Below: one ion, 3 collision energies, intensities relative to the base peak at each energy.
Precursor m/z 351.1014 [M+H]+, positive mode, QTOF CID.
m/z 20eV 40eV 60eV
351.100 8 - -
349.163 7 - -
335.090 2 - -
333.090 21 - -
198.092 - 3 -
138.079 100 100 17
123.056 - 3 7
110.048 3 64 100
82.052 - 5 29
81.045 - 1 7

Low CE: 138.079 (C7H10N2O+) most intense. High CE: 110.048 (C5H6N2O+) most intense.
Question: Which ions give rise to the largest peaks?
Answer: 333.090 C16H17N2O4S+; 138.079 C7H10N2O+; 110.048 C5H6N2O+; 82.052 C4H6N2+
Question: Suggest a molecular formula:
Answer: C16H18N2O5S
Question: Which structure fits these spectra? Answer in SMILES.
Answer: CCn1cccc(NS(=O)(=O)c2cc(C)c(C)c(C(=O)O)c2)c1=O
